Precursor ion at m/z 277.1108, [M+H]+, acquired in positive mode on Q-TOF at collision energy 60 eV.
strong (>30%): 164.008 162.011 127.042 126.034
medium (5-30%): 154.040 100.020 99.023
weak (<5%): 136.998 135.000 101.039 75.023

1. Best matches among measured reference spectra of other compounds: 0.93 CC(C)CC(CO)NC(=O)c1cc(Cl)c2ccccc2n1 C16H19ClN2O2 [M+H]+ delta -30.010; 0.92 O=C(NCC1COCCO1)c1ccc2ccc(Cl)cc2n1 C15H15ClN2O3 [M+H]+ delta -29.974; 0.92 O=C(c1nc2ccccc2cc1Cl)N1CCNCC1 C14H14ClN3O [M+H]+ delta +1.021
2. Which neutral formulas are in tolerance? C8H16F4N4S (+1.2 ppm), C15H17ClN2O (+2.1 ppm), C7H15F3N4O4 (-3.7 ppm), C9H18F2O7 (+5.3 ppm), C16H12N4O (+8.7 ppm); 27 CHNOPSFCl formulas within 10 ppm
3. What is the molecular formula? C15H17ClN2O
4. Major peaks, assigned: 162.011 C9H5ClN+, 127.042 C9H5N+, 126.034 C9H4N+
5. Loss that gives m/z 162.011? C6H13NO
6. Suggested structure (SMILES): CC(C)C(C)NC(=O)c1cc(Cl)c2ccccc2n1
7. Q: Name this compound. 4-chloro-N-(3-methylbutan-2-yl)quinoline-2-carboxamide
